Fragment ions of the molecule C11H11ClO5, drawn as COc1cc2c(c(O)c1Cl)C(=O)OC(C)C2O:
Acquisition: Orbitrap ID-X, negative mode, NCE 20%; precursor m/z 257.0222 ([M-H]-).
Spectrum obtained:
(197.9719 : 16)[C8H3ClO4-]  (212.9953 : 59)[C9H6ClO4-]  (241.9979 : 3)[C10H7ClO5-]  (257.0210 : 100)[C11H10ClO5-]
